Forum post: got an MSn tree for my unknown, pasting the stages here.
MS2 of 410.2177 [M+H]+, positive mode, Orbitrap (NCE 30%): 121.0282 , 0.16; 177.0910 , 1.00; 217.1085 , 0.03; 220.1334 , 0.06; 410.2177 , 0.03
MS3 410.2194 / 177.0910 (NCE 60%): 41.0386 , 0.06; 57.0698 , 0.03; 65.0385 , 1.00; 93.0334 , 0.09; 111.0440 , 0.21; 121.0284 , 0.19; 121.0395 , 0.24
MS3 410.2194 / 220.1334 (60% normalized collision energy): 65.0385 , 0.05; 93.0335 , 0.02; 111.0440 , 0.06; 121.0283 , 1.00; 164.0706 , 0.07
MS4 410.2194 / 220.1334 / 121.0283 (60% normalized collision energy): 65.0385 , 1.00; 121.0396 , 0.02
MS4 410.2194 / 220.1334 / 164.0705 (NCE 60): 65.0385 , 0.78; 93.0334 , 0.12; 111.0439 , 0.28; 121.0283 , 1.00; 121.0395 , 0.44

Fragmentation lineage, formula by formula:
C22H28N5O3+, minus C11H15N5O gives C11H13O2+
C22H28N5O3+, minus C9H10N4O gives C13H18NO2+, minus C6H13N gives C7H5O2+
C22H28N5O3+, minus C9H10N4O gives C13H18NO2+, minus C4H8 gives C9H10NO2+
1. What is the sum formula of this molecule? C22H27N5O3
2. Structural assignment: CCCCOc1ccc(C(=O)NCCn2nc(-n3nc(C)cc3C)ccc2=O)cc1
